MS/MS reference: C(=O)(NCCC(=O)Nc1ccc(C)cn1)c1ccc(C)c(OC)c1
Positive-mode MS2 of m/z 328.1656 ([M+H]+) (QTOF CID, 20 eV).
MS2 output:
109.0763:83 135.0808:2 145.0764:6 149.0603:62 163.0872:100 178.0871:5 220.0974:71 328.1661:57
CCS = 184.3
